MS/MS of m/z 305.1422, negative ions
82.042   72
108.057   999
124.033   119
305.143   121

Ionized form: [M-H]-
How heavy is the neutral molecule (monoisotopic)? 306.1492
Which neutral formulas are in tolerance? C15H19FN4O2 (+0.9 ppm), C12H20F2N4O3 (-2.8 ppm), C10H22N6O3S (+6.8 ppm); 27 CHNOPSFCl formulas within 10 ppm
What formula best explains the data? C15H19FN4O2
Fragment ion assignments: 108.057 C5H6N3-
Molecular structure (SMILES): COc1ccc(F)c(CNCC2CCC(c3ncn[nH]3)O2)c1
MS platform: Bruker timsTOF Pro 2
Energy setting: 40 eV
Collision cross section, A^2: 178.8
